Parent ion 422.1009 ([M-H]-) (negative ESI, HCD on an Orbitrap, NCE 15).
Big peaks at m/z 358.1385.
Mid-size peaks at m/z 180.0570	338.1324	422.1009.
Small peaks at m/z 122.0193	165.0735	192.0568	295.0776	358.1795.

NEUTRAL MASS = 423.1087
CANDIDATE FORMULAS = C19H22FN3O3S2 (-1.1 ppm), C15H19ClN9O2P (-1.4 ppm), C12H25ClF2N5O3PS (+2.2 ppm), C21H17N3O7 (+3.6 ppm); 102 CHNOPSFCl formulas within 5 ppm
FORMULA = C19H22FN3O3S2
SMILES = CC(C)Sc1ccc(CC(=O)Nc2cc3c(cc2F)N(C)S(=O)(=O)N3C)cc1
